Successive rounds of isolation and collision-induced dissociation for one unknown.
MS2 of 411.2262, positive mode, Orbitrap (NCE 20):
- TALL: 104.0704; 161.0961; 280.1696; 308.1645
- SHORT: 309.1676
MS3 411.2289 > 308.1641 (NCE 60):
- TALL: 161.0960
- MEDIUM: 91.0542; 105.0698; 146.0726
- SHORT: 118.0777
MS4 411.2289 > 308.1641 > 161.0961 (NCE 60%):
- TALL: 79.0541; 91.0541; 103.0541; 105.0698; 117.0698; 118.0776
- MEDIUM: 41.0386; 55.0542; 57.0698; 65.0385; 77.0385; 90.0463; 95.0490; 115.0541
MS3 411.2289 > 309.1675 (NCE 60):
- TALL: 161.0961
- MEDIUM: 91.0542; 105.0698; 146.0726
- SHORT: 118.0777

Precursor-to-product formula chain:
C24H31N2O4+ -(C4H9NO2)-> C20H22NO2+ -(C9H9NO)-> C11H13O+
Q: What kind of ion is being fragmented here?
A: [M+H]+
Q: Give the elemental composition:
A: C24H30N2O4
Q: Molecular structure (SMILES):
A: COC(=O)CCNC(=O)C(Cc1ccccc1)NC(=O)c1ccc(C(C)(C)C)cc1
